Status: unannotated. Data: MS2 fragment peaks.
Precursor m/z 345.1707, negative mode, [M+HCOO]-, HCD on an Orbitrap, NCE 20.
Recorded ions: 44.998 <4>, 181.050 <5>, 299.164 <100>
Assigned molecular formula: C19H24O3
Substructure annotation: phenol; alcohol; benzene ring
In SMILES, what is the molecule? Oc1ccc(CCCCC(O)CCc2ccc(O)cc2)cc1
Name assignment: (+)-Centrolobol
